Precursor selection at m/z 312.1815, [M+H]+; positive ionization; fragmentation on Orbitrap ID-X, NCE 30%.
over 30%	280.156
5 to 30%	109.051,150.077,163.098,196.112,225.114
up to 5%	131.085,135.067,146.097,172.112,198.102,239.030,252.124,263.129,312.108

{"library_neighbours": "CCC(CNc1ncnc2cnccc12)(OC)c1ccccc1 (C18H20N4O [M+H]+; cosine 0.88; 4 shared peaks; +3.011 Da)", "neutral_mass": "311.1746", "formula": "C17H21N5O", "fragments": "280.156 C16H18N5+; 150.077 C6H8N5+; 131.085 C10H11+", "smiles": "c1ccccc1C(CC)(CNc1cc(C)nc2ncnn12)OC"}
